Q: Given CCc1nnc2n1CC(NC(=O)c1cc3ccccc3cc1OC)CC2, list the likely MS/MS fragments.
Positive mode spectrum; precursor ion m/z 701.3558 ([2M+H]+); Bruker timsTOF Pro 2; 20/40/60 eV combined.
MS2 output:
150.1029 4 = C8H12N3+
168.1134 6
185.0603 16 = C12H9O2+
351.1820 100 = C20H23N4O2+
CCS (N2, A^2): 267.6
